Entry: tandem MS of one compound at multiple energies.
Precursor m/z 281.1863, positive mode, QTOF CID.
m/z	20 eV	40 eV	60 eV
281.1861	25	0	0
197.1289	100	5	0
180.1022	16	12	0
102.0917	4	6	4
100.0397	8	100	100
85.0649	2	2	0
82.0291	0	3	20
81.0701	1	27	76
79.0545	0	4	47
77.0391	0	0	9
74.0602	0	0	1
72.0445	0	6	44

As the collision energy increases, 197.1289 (C10H17N2O2+) gives way to 100.0397 (C4H6NO2+) as the dominant ion.
What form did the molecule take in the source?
[M+H]+
Top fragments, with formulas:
197.1289 C10H17N2O2+, 180.1022 C10H14NO2+, 100.0397 C4H6NO2+, 82.0291 C4H4NO+, 81.0701 C6H9+, 79.0545 C6H7+, 72.0445 C3H6NO+
What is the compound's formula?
C15H24N2O3
Proposed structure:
N1(C2CCC(NC(=O)CCCC)CC2)C(=O)CCC1=O
